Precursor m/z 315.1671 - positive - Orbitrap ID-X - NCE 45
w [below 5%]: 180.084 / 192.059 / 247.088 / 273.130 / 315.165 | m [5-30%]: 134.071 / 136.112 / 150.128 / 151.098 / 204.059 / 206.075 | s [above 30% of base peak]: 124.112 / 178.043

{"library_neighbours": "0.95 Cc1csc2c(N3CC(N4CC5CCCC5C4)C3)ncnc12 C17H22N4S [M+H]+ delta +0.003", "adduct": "[M+H]+", "neutral_mass": "314.1606", "formula": "C16H21F3N2O", "smiles": "c1(N2CCCC2)ccc(C(F)(F)F)cc1NC(=O)C(C)(C)C"}
